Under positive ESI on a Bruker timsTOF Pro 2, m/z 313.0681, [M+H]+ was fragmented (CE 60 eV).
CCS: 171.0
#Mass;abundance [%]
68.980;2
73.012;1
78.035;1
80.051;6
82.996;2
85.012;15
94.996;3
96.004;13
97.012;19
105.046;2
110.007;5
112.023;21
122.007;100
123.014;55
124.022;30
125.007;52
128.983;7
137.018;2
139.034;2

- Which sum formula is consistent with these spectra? C13H16N2O3S2
- Structure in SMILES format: CCOC(=O)C(CC)Sc1nnc(-c2sccc2C)o1
